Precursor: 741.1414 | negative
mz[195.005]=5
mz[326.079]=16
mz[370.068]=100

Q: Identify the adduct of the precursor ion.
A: [2M-H]-
Q: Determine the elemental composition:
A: C15H15F2N3O4S
Q: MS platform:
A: Bruker timsTOF Pro 2
Q: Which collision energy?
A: 20 eV
Q: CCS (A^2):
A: 240.1
